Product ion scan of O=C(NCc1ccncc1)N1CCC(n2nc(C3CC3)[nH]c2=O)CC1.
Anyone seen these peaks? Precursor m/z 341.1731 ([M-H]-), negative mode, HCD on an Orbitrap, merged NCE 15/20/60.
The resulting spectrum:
strong (>30%): 124.051 [C5H6N3O-] 207.125 [C10H15N4O-]
medium (5-30%): 41.998 [CNO-] 123.044 [C5H5N3O-]
weak (<5%): 341.174 [C17H21N6O2-]
